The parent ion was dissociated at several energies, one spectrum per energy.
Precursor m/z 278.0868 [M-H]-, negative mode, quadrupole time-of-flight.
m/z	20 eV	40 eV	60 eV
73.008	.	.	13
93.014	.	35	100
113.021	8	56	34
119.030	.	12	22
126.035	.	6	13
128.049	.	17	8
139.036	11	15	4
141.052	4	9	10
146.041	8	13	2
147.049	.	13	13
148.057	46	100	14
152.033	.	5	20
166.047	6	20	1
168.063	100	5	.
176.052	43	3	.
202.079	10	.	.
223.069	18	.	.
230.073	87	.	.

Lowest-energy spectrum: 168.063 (C9H8F2N-) on top. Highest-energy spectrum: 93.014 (C6H2F-) on top.
Question: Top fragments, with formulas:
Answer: 176.052 C10H7FNO-, 168.063 C9H8F2N-, 166.047 C9H6F2N-, 152.033 C8H4F2N-, 148.057 C9H7FN-, 146.041 C9H5FN-, 139.036 C8H5F2-, 128.049 C9H6N-
Question: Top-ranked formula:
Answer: C12H11F2N5O
Question: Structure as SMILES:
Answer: O=C(Cn1cnnn1)N1CCc2c(F)ccc(F)c2C1
